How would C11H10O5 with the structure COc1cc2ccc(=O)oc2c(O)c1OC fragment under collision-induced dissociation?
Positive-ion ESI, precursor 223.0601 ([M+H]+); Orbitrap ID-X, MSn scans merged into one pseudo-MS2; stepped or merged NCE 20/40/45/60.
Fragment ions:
**Abundant** 78.046	162.031	223.060
**Less abundant** 105.034	107.049	134.036	190.026	207.029
